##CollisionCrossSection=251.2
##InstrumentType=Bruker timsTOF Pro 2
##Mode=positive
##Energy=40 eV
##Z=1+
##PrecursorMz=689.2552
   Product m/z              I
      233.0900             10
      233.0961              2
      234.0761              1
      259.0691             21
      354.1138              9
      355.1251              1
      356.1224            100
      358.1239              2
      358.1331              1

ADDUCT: [2M+Na]+
FORMULA: C16H19N3O5
SMILES: o1cccc1CNC(=O)NC(=O)CN1C(=O)C2CCCCC2C1=O
NAME: 3-[2-(1,3-dioxo-octahydro-1H-isoindol-2-yl)acetyl]-1-[(furan-2-yl)methyl]urea
